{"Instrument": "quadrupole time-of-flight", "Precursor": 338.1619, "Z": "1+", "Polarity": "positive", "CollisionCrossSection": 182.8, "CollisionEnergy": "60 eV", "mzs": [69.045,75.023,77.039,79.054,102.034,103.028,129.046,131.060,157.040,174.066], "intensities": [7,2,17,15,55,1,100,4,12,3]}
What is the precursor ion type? [M+H]+
Candidate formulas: C11H24F4N3O2P (+1.2 ppm), C10H21ClFN9O (+1.4 ppm), C18H19N5O2 (+2.2 ppm), C14H27NO6S (-3.8 ppm), C15H20F5N3 (-9.2 ppm); 37 CHNOPSFCl formulas within 10 ppm
Provide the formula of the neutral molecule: C18H19N5O2
Structure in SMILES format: c12cc(C(=O)NC3CC(Cn4cccn4)CC3O)cnc1cccn2
Which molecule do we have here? rac-N-[(1R,2R)-2-hydroxy-4-[(1H-pyrazol-1-yl)methyl]cyclopentyl]-1,5-naphthyridine-3-carboxamide
